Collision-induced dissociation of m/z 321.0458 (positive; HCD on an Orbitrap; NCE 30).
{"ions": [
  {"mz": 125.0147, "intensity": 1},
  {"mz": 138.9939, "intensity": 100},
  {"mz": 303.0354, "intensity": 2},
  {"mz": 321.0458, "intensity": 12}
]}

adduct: [M+H]+
neutral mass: 320.0386
formula: C15H13ClN2O2S
smiles: O=C(CSc1nc(=O)[nH]c2c1CCC2)c1ccc(Cl)cc1
